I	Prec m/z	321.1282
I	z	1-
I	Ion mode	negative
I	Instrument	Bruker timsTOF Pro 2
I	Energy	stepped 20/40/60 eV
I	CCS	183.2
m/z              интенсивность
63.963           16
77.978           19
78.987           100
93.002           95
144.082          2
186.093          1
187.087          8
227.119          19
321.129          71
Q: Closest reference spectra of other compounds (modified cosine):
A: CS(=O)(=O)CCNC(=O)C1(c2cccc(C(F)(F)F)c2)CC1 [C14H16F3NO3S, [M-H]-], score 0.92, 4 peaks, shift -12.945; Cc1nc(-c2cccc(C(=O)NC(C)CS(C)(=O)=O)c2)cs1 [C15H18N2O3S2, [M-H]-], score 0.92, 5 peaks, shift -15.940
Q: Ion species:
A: [M-H]-
Q: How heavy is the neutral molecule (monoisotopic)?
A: 322.1351
Q: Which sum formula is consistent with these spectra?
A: C16H22N2O3S
Q: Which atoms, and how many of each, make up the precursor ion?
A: C16H21N2O3S-
Q: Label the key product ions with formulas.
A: 93.002 C2H5O2S-; 78.987 CH3O2S-; 77.978 CH2O2S-
Q: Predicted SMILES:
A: CC(C)(CS(C)(=O)=O)NC(=O)c1ccc(C(C)(C)C#N)cc1
